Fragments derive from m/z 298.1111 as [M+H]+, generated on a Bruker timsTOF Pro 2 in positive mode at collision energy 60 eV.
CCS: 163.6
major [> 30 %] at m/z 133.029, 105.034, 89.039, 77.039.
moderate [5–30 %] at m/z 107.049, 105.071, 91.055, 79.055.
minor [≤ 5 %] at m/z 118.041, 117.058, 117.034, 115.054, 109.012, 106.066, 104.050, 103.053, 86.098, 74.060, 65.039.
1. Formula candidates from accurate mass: C14H19NO4S (+1.2 ppm), C6H15F4N5O4 (-7.4 ppm), C10H21ClN3O3P (+9.8 ppm); 32 CHNOPSFCl formulas within 10 ppm
2. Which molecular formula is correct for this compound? C14H19NO4S
3. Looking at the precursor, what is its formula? C14H20NO4S+
4. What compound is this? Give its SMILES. CCCCN(CCO)S(=O)(=O)c1cc2ccccc2o1
